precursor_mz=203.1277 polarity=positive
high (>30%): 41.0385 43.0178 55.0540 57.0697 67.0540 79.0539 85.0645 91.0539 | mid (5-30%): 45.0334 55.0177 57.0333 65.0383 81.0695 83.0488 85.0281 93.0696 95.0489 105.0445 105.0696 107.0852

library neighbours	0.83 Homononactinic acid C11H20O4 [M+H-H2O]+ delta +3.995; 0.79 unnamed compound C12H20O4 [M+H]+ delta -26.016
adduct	[M+H]+
neutral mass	202.1205
candidate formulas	C10H18O4 (-0.4 ppm)
formula	C10H18O4
fragments	91.0539 C7H7+; 85.0645 C5H9O+; 79.0539 C6H7+; 67.0540 C5H7+; 57.0697 C4H9+
smiles	CC(O)CCC(O)CC1CCC(=O)O1
instrument	Orbitrap ID-X
collision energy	NCE 60
